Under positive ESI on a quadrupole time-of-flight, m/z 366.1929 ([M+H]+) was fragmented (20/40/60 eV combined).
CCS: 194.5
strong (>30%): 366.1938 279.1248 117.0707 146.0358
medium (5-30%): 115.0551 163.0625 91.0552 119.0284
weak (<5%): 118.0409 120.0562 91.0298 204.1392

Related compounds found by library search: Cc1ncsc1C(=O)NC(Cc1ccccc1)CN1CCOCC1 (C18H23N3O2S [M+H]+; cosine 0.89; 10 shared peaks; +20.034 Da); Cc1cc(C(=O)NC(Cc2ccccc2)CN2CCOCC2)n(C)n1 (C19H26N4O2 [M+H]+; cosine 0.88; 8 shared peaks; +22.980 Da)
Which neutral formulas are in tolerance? C20H23N5O2 (+1.2 ppm), C15H24ClN9 (+3.6 ppm), C16H31NO6S (-4.3 ppm), C15H29FN3O4P (-6.4 ppm); 42 CHNOPSFCl formulas within 10 ppm
What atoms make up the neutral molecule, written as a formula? C20H23N5O2
Molecular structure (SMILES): O=C(NC(Cc1ccccc1)CN1CCOCC1)c1ccc2nncn2c1
